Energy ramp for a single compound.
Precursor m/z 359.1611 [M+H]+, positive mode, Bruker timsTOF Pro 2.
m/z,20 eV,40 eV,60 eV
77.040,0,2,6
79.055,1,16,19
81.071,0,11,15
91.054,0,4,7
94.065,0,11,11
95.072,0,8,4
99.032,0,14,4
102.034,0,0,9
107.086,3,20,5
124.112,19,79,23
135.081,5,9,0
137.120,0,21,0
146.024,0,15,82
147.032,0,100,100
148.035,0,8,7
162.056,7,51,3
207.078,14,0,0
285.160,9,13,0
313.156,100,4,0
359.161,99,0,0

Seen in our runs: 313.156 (C18H21N2O3+) tops the low-energy scan, 147.032 (C8H5NO2+) tops the high-energy scan.
Provide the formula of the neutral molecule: C19H22N2O5. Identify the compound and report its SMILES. COc1cc(C#N)ccc1OCC(=O)N1C(C(=O)O)CC2CCCCC21.
